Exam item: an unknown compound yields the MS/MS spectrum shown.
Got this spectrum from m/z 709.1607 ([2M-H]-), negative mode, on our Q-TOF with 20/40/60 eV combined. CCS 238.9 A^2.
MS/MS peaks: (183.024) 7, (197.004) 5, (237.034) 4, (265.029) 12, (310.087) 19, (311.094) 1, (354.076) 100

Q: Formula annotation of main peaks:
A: 310.087 C13H16N3O4S-, 237.034 C10H9N2O3S-, 197.004 C7H5N2O3S-
Q: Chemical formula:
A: C14H17N3O6S
Q: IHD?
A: 8
Q: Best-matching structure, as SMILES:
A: CN(CC(=O)O)C(=O)C1CC(=O)N(c2cccc(S(N)(=O)=O)c2)C1
